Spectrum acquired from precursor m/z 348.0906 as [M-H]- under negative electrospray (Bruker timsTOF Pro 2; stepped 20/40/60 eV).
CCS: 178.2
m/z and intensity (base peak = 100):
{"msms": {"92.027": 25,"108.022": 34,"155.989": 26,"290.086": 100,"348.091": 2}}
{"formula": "C17H19NO5S", "smiles": "Cc1ccc(C)c(N(C)S(=O)(=O)c2ccc(OCC(=O)O)cc2)c1"}
